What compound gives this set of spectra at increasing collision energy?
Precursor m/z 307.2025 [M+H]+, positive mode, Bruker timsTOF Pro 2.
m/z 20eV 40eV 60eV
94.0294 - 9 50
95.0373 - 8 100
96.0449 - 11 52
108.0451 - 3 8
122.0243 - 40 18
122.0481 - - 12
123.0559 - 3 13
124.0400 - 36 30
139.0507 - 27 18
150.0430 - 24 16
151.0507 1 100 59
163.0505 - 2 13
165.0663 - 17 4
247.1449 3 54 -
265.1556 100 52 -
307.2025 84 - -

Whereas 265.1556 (C14H21N2O3+) is the most intense fragment under gentle conditions, 95.0373 (C5H5NO+) prevails under harsh ones.
Q: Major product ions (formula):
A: 265.1556 C14H21N2O3+, 247.1449 C14H19N2O2+, 165.0663 C8H9N2O2+, 163.0505 C8H7N2O2+, 151.0507 C7H7N2O2+, 150.0430 C7H6N2O2+, 139.0507 C6H7N2O2+, 124.0400 C6H6NO2+
Q: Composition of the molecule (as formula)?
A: C17H26N2O3
Q: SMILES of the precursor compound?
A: CC(C)Oc1cncc(C(=O)NCC(O)C2CCCCC2)c1
